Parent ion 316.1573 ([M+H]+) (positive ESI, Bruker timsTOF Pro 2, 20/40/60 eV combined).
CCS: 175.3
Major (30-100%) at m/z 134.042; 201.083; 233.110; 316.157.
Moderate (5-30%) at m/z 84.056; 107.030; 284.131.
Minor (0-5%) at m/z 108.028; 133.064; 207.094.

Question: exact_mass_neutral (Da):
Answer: 315.1495
Question: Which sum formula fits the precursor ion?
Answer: C16H19FN5O+
Question: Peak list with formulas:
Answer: 284.131 C15H15FN5+, 233.110 C13H14FN2O+, 207.094 C11H12FN2O+, 201.083 C12H10FN2+, 134.042 C8H5FN+, 107.030 C7H4F+, 84.056 C3H6N3+
Question: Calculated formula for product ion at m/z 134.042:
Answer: C8H5FN+
Question: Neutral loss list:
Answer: CH4O (methanol) to 284.131
Question: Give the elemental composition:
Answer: C16H18FN5O
Question: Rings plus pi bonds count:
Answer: 10
Question: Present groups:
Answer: methoxy, tertiary amine, nitrile, benzene ring, pyrrolidine, aryl fluoride
Question: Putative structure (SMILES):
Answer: COC1CC(c2nc(C)n[nH]2)N(Cc2ccc(C#N)c(F)c2)C1
